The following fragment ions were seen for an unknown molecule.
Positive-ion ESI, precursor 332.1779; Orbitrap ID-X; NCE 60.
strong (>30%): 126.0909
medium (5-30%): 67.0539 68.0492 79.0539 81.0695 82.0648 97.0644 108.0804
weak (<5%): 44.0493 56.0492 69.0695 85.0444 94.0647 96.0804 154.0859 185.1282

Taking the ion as [M+H]+, the neutral mass is 332.1779 - 1.0073 = 331.1706 Da.
formula_candidates=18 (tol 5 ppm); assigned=C15H23F2N3O3; error=-0.4 ppm; rdbe=5
My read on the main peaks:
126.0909 C7H12NO+, loss of C8H12F2N2O2
108.0804 C7H10N+, loss of C8H14F2N2O3
97.0644 C6H9O+, loss of C9H15F2N3O2
94.0647 C6H8N+, loss of C9H16F2N2O3
82.0648 C5H8N+, loss of C10H16F2N2O3
81.0695 C6H9+, loss of C9H15F2N3O3
79.0539 C6H7+, loss of C9H17F2N3O3
68.0492 C4H6N+, loss of C11H18F2N2O3
67.0539 C5H7+, loss of C10H17F2N3O3
These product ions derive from CNC(=O)C12CCOCC1CN(C(=O)NC1CCC(F)(F)C1)C2, molecular formula C15H23F2N3O3.
